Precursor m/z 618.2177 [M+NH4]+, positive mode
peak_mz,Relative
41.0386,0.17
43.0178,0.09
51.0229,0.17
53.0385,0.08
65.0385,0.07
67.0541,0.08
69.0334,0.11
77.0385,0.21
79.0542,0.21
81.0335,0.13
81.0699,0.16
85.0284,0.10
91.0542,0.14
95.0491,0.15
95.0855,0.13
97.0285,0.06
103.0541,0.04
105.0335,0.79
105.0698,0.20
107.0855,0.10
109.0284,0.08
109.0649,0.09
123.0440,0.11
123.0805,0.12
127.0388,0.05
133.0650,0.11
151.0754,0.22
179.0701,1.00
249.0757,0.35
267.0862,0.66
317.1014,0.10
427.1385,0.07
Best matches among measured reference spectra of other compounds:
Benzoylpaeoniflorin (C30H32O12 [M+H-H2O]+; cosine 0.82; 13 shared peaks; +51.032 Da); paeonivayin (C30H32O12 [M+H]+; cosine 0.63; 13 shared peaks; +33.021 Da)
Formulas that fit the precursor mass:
C30H32O13 (-0.7 ppm), C28H28F3N6O4P (-3.8 ppm), C29H28ClF3N6O3 (-4.1 ppm); 421 CHNOPSFCl formulas within 5 ppm
So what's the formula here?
C30H32O13
Class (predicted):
Prenol lipids
Substance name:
Benzoyloxypaeoniflorin
Structure, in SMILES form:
CC12CC3(O)OC(O1)C1(COC(=O)c4ccc(O)cc4)C3CC21OC1OC(COC(=O)c2ccccc2)C(O)C(O)C1O
Anyone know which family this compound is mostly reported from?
Paeoniaceae
Instrument:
Orbitrap ID-X, MSn scans merged into one pseudo-MS2
Which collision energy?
stepped or merged NCE 15/20/40/60
